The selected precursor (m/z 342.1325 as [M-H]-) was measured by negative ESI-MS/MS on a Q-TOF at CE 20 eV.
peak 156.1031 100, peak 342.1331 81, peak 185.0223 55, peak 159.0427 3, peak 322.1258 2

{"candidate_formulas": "C17H20F3NO3 (+0.7 ppm), C10H23FN5O5P (-6.7 ppm), C11H23ClFN5O4 (-7.2 ppm), C23H18FNO (+7.4 ppm), C15H22FN3O3S (+9.3 ppm); 56 CHNOPSFCl formulas within 10 ppm", "formula": "C17H20F3NO3", "fragments": "185.0223 C9H4F3O-; 156.1031 C8H14NO2-", "groups": "carboxylic acid; amide; benzene ring; trifluoromethyl", "smiles": "O=C(O)CC1CCCN(C(=O)Cc2ccc(C(F)(F)F)cc2)CC1"}
